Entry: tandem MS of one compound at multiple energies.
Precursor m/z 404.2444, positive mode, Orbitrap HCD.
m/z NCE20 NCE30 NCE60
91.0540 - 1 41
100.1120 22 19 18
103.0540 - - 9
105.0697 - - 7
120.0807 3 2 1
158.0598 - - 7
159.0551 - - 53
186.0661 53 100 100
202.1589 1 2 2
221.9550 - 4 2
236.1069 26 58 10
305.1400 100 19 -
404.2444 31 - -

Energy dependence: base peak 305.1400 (C18H17N4O+) at low CE -> 186.0661 (C10H8N3O+) at high CE.
ADDUCT: [M+H]+
FRAGMENTS: 305.1400 C18H17N4O+; 236.1069 C16H14NO+; 186.0661 C10H8N3O+; 159.0551 C9H7N2O+; 100.1120 C6H14N+; 91.0540 C7H7+
FORMULA: C24H29N5O
SMILES: CC1CCN(C(CNC(=O)c2ccccc2Cn2cncn2)c2ccccc2)CC1
